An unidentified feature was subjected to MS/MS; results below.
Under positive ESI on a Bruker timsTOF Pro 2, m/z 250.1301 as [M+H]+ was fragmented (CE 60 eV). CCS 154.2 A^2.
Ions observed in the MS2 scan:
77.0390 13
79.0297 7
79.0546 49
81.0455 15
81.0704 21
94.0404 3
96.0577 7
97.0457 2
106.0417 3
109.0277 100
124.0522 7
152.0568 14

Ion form [M+H]+; neutral M computed as 250.1301 - 1.0073 = 249.1228.
At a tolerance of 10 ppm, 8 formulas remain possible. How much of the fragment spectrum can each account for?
C11H15N5O2 +1.0 ppm, 99%
C8H16FN5O3 -3.6 ppm, 46%
C6H16ClN9 +4.4 ppm, 87%
C9H20N3O3P -5.6 ppm, 48%
C11H15N5O2 is favoured by the fragmentation data (+1.0 ppm; RDBE 7).
Main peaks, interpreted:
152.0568 C5H6N5O+, loss of C6H10O
81.0704 C6H9+, loss of C5H7N5O2
79.0546 C6H7+, loss of C5H9N5O2
Pieces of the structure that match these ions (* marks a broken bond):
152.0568 *n1cnc2c(nnn2C)c1=O
81.0704 *CC1(*)CCCC1
79.0546 *CC1(*)CCCC1
Taken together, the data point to C1CCCC1(O)Cn1cnc2c(nnn2C)c1=O (C11H15N5O2).
